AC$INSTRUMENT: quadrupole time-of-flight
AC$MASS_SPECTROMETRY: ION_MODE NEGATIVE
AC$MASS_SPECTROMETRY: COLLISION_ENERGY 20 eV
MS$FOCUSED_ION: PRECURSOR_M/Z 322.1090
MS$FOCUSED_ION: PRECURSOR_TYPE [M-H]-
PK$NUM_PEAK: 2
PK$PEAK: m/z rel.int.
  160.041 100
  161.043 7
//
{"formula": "C19H17NO4", "fragments": "160.041 C9H6NO2-", "rdbe": "12", "groups": "carboxylic acid, amide, benzene ring, furan", "name": "3-[(1-benzofuran-3-yl)formamido]-2-methyl-2-phenylpropanoic acid", "smiles": "CC(CNC(=O)c1coc2ccccc12)(C(=O)O)c1ccccc1"}
